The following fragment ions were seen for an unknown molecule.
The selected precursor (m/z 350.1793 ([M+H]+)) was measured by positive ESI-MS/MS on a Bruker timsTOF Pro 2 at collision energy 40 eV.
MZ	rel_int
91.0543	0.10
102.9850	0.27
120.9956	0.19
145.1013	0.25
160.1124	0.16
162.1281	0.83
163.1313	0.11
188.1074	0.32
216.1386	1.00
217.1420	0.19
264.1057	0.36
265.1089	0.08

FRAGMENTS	264.1057 C14H18NO2S+; 216.1386 C14H18NO+; 188.1074 C12H14NO+; 162.1281 C11H16N+; 160.1124 C11H14N+; 145.1013 C11H13+; 120.9956 C3H5O3S+; 102.9850 C3H3O2S+
DIAGNOSTIC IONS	91.0543 = benzyl/tropylium
FORMULA	C19H27NO3S
RDBE	7
NAME	3-(cyclopentanesulfonyl)-1-(4-phenylpiperidin-1-yl)propan-1-one
SMILES	O=C(CCS(=O)(=O)C1CCCC1)N1CCC(c2ccccc2)CC1
